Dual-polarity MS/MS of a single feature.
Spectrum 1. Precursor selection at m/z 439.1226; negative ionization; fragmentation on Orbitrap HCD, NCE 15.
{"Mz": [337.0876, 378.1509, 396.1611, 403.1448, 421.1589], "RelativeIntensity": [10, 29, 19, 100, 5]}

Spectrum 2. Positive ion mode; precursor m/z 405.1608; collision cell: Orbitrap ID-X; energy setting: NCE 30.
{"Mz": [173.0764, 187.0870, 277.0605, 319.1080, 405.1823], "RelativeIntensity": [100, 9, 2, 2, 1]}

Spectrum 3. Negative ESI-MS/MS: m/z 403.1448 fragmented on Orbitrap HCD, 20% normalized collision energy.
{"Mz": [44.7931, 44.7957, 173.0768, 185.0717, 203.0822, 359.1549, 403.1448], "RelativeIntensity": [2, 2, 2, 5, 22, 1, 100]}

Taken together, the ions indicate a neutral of 404.1532 from 439.1226 as [M+Cl]-, 404.1535 from 405.1608 as [M+H]+, 404.1521 from 403.1448 as [M-H]-.
FORMULA: C24H21FN2O3
FRAGMENTS: from the [M+H]+ precursor, 187.0870 C11H11N2O+, 173.0764 C12H10F+
SMILES: CC(C(=O)Nc1cc(C#N)ccc1CCCC(=O)O)c1ccc(F)c2ccccc12
NAME: ONO-AE3-208
